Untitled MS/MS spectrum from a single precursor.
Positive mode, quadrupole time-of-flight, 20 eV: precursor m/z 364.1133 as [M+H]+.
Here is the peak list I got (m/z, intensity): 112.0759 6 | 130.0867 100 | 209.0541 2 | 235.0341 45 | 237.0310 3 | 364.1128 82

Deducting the [M+H]+ adduct from the precursor gives 364.1133 - 1.0073 = 363.1060 Da.
Mass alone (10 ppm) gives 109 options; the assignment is C17H18FN3O3S, error +2.0 ppm, RDBE 10.
Assign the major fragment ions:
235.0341 C11H8FN2OS+, loss of C6H11NO2
130.0867 C6H12NO2+, loss of C11H7FN2OS
112.0759 C6H10NO+, loss of C11H9FN2O2S
Proposed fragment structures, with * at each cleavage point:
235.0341 *C(=O)Nc1ncc(Cc2ccc(F)cc2)s1
130.0867 *N1CCCC(C(=O)O)C1
Solution: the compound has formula C17H18FN3O3S and SMILES O=C(O)C1CCCN(C(=O)Nc2ncc(Cc3ccc(F)cc3)s2)C1.
